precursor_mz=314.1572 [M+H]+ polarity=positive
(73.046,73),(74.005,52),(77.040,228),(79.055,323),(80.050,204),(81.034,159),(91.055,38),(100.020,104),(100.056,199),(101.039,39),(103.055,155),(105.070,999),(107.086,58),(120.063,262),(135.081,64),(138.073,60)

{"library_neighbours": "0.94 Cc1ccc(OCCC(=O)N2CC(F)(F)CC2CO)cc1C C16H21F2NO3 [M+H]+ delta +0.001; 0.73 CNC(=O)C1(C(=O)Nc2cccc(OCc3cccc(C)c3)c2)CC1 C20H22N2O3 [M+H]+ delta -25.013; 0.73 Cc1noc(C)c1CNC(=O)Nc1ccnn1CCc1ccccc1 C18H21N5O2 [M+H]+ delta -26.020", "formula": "C16H21F2NO3", "smiles": "FC1(F)CC(CO)N(C(=O)CCOc2cccc(C)c2C)C1", "instrument": "Bruker timsTOF Pro 2", "collision_energy": "60 eV", "ccs": "170.1"}
